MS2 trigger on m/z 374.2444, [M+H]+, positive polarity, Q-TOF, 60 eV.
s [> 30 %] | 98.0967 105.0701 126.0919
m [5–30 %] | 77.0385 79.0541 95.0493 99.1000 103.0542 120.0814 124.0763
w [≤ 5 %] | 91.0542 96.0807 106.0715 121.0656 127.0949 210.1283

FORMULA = C21H31N3O3
SMILES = CC1CN(Cc2cccc(CNC(=O)CN3CCCCCC3=O)c2)CCO1
